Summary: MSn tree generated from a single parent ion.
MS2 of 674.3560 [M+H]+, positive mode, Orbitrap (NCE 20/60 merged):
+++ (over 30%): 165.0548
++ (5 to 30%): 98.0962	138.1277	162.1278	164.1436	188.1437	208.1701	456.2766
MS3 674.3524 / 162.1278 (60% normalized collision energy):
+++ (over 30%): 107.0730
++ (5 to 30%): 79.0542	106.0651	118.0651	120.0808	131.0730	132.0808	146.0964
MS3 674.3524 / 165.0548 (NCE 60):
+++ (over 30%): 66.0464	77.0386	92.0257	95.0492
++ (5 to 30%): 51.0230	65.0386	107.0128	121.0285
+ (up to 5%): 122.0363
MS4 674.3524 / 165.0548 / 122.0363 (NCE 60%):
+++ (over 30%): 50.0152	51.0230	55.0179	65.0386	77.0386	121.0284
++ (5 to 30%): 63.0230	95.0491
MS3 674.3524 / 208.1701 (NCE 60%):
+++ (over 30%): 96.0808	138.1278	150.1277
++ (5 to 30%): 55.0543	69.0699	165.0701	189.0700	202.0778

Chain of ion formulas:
C36H52NO11+, minus C25H36O11 gives C11H16N+
C36H52NO11+, minus C27H43NO8 gives C9H9O3+, minus C2H3O gives C7H6O2+
C36H52NO11+, minus C23H30O10 gives C13H22NO+
Q: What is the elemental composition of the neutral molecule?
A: C36H51NO11
Q: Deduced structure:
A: COc1ccc(C(=O)OC2CCC3(C)C4CCC5C6(O)CC(O)C7(O)C(CN8CC(C)CCC8C7(C)O)C6(O)CC53OC24O)cc1OC
Q: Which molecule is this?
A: veratridine
